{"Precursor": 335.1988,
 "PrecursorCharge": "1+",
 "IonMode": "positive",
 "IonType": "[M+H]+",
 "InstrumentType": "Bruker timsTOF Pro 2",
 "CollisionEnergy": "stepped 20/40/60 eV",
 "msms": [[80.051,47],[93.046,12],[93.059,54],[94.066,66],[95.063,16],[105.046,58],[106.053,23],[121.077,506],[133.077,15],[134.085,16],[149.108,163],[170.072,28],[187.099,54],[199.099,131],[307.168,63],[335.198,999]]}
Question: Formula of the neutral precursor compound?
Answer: C19H22N6
Question: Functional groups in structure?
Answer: aniline nitrogen; pyridine; pyrazole; pyrimidine
Question: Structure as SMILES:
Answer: Cc1cc(NCc2c(C3CCC3)cnn2C)nc(-c2ccccn2)n1
Question: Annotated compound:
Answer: N-[(4-cyclobutyl-1-methyl-1H-pyrazol-5-yl)methyl]-6-methyl-2-(pyridin-2-yl)pyrimidin-4-amine
